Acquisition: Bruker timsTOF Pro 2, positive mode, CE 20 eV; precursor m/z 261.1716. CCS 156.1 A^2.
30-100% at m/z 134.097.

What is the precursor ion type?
[M+H]+
So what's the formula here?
C14H20N4O
SMILES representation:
Cc1nnc(CN(C)Cc2ccccc2N(C)C)o1
